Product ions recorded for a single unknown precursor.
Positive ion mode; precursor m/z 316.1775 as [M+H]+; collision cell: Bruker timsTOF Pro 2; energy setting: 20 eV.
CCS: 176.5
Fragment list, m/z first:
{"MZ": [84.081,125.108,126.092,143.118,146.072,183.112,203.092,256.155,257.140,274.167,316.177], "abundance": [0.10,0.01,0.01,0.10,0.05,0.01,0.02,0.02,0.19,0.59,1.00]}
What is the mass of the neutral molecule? 315.1695
What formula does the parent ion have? C16H22N5O2+
From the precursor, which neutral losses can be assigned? C2H2O (ketene) to 274.167
Diagnostic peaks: 84.081 = tetrahydropyridinium (piperidine type)
Q: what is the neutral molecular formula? C16H21N5O2
Unsaturation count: 9
List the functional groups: amide, piperidine, pyrazole
Connectivity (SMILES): CC(=O)NC1CCCN(C(=O)Cn2cc(-n3cccc3)cn2)C1
